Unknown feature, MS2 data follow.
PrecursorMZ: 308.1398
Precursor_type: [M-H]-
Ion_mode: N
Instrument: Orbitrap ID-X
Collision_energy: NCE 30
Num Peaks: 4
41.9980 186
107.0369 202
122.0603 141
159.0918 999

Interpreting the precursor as [M-H]- gives M = 308.1398 + 1.0073, i.e. 309.1471 Da.
Accurate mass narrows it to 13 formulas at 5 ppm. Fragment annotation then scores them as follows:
C8H17F2N9O2 -0.8 ppm, 100%
C18H19N3O2 -2.1 ppm, 100%
C9H21FN7O2P -2.5 ppm, 100%
C11H16FN9O +2.9 ppm, 100%
Candidate C18H19N3O2 preferred (-2.1 ppm, RDBE 11); candidates such as C8H17F2N9O2 achieve the same coverage only with more heteroatom kinds.
Top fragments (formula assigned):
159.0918 C10H11N2-, loss of C8H7NO2
122.0603 C7H8NO-, loss of C11H10N2O
107.0369 C6H5NO-, loss of C12H13N2O
41.9980 CNO-, loss of C17H18N2O; cyanate
The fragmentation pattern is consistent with COc1ccccc1NC(=O)NCCc1c[nH]c2ccccc12, formula C18H19N3O2.
